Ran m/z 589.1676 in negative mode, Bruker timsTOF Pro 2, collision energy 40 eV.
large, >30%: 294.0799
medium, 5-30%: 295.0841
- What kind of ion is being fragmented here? [2M-H]-
- Neutral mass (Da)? 295.0878
- Neutral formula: C14H17NO4S
- Unsaturation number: 7
